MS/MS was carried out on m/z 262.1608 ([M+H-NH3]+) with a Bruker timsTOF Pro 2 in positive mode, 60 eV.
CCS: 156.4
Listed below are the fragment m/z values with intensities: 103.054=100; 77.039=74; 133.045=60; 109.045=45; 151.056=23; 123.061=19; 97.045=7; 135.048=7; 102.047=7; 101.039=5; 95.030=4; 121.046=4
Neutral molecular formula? C16H23FN2O. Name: 2-[1-(2-ethyl-5-fluorobenzoyl)piperidin-2-yl]ethan-1-amine. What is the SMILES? CCc1ccc(F)cc1C(=O)N1CCCCC1CCN.
